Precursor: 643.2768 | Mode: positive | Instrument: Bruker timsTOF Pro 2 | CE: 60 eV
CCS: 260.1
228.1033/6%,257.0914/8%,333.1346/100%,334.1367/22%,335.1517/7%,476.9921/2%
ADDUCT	[2M+Na]+
FORMULA	C17H18N4O2
SMILES	O=C1NCc2ccc(NC(=O)c3n[nH]c4c3CCCCC4)cc21
